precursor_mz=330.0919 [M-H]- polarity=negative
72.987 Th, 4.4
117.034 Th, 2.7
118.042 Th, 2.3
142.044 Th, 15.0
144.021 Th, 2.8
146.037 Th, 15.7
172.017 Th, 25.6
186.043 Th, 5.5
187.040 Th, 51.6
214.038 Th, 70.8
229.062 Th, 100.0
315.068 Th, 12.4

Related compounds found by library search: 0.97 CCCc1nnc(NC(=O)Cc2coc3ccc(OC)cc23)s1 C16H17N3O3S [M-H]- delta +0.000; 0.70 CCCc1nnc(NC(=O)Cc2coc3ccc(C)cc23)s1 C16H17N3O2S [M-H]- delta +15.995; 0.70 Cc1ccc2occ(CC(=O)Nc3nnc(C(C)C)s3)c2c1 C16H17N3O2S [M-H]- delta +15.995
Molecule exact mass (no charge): 331.0991
Based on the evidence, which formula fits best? C16H17N3O3S
Peak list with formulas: 315.068 C15H13N3O3S-, 187.040 C11H7O3-, 142.044 C5H8N3S-
Candidate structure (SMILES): COc1ccc2occ(CC(=O)Nc3nnc(C(C)C)s3)c2c1
Which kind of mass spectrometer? Bruker timsTOF Pro 2
Which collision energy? 40 eV
Collision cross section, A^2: 179.2
